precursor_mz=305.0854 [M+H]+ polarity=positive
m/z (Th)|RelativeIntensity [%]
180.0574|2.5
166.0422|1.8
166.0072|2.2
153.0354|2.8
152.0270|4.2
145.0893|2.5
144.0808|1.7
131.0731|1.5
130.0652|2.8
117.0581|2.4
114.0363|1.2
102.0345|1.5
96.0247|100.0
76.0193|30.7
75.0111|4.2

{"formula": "C16H14ClFN2O", "precursor_ion": "C16H15ClFN2O+", "groups": "amide, benzene ring, pyridine, aryl fluoride, aryl chloride", "smiles": "O=C(c1ncccc1F)N1CCCCc2cc(Cl)ccc21", "instrument": "Bruker timsTOF Pro 2", "collision_energy": "60 eV", "ccs": "165.2"}
